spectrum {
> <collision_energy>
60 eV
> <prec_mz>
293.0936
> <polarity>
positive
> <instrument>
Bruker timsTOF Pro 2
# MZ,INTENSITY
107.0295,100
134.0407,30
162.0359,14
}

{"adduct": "[M+H]+", "neutral_mass": "292.0859", "candidate_formulas": "C14H13FN2O4 (+1.3 ppm), C9H16F4N2O2S (-1.8 ppm), C14H16ClF3O (+7.3 ppm), C12H21ClN2S2 (+9.8 ppm); 49 CHNOPSFCl formulas within 10 ppm", "formula": "C14H13FN2O4", "fragments": "162.0359 C9H5FNO+, 134.0407 C8H5FN+", "smiles": "O=C(O)C1CN(C(=O)c2cc3c(F)cccc3[nH]2)CCO1"}
